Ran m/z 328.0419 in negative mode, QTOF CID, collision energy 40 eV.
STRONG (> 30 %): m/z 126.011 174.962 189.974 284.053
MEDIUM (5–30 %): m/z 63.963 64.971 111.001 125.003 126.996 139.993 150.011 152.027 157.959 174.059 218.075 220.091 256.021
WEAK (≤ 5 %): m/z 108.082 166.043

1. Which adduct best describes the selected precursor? [M-H]-
2. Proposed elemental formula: C14H16ClNO4S
3. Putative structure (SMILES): O=C(O)c1ccc(S(=O)(=O)NC2CCCC3CC32)c(Cl)c1
4. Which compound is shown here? rac-4-{[(1R,6S)-bicyclo[4.1.0]heptan-2-yl]sulfamoyl}-3-chlorobenzoic acid
